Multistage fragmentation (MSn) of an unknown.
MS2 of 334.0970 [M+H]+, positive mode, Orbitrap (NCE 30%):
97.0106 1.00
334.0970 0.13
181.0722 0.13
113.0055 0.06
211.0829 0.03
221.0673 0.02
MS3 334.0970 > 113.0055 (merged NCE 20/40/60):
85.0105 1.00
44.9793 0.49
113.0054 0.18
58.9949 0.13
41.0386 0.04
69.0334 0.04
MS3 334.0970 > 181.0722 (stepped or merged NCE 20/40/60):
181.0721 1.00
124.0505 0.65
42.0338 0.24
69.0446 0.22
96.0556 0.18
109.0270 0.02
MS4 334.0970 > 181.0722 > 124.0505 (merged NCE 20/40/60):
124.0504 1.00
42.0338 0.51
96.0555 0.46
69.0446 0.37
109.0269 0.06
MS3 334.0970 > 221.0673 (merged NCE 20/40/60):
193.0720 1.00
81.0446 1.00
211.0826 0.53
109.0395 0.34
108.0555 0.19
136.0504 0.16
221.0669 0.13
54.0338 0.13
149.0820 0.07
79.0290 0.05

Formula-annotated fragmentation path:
C14H16N5O3S+ -(C7H7NOS)-> C7H9N4O2+ -(C2H3NO)-> C5H6N3O+
C14H16N5O3S+ -(C5H7NS)-> C9H9N4O3+
- Formula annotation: C14H15N5O3S
- Canonical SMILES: Cn1c(=O)c2c(ncn2CC(=O)NCc2ccsc2)n(C)c1=O
